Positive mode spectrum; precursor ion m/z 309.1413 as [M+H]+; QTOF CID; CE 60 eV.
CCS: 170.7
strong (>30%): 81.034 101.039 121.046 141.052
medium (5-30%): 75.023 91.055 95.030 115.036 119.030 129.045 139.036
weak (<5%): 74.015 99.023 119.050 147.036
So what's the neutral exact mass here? 308.1336. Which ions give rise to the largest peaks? 141.052 C8H7F2+, 139.036 C8H5F2+, 115.036 C6H5F2+, 95.030 C6H4F+, 91.055 C7H7+, 81.034 C5H5O+, 75.023 C6H3+, 74.015 C6H2+. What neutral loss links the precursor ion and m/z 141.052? C8H12N2O2. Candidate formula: C16H18F2N2O2. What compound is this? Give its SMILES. c1cc(C(C)N(C)CC(=O)NCc2ccco2)cc(F)c1F.
